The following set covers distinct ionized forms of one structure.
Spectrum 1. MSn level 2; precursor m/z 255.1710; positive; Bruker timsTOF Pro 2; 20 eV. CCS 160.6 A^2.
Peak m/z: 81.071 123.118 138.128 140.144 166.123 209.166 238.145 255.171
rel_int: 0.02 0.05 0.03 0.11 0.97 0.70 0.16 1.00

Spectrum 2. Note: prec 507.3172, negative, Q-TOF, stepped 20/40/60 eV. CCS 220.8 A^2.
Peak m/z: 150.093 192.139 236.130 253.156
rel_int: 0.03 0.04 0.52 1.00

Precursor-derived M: 254.1637 from 255.1710 as [M+H]+; 254.1622 from 507.3172 as [2M-H]-.
FORMULA	C13H22N2O3
FRAGMENTS	from the [M+H]+ precursor, 238.145 C13H20NO3+, 209.166 C12H21N2O+, 166.123 C10H16NO+, 140.144 C9H18N+, 123.118 C9H15+
SMILES	CC1CC2(CCCC2)CN1C(=O)CC(N)C(=O)O
NAME	(2S)-2-amino-4-{3-methyl-2-azaspiro[4.4]nonan-2-yl}-4-oxobutanoic acid
